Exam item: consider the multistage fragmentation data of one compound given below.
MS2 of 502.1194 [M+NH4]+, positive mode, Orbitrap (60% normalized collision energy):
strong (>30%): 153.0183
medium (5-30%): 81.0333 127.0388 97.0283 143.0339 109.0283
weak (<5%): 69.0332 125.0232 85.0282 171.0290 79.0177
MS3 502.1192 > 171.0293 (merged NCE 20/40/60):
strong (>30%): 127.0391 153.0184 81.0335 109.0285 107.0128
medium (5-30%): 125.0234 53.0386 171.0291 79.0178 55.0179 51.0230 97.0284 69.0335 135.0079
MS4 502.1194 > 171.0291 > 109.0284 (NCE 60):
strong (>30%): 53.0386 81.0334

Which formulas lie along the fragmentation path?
C20H24NO14+ -(C13H17NO9)-> C7H7O5+ -(CH2O3)-> C6H5O2+
Formula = C20H20O14
Np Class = Shikimates and Phenylpropanoids / Phenolic acids (C6-C1)
Smiles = O=C(OCC1OC(OC(=O)c2cc(O)c(O)c(O)c2)C(O)C(O)C1O)c1cc(O)c(O)c(O)c1
Reported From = Phyllanthus emblica, Terminalia chebula, Vachellia tortilis and others
